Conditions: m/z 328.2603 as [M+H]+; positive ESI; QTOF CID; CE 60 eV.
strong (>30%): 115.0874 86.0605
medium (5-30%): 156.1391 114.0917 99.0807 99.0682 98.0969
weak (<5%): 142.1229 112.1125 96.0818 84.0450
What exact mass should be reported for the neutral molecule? 327.2522. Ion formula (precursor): C17H34N3O3+. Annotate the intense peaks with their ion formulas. 156.1391 C9H18NO+, 115.0874 C5H11N2O+, 114.0917 C6H12NO+, 112.1125 C7H14N+, 99.0807 C6H11O+, 99.0682 C5H9NO+, 98.0969 C6H12N+, 86.0605 C4H8NO+. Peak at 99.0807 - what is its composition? C6H11O+. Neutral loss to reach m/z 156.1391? C8H16N2O2. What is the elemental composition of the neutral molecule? C17H33N3O3. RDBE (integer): 3. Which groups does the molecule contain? amide; tertiary amine; morpholine. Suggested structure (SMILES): CC1CN(C(C)CNC(=O)CNC(=O)CC(C)(C)C)CC(C)O1.
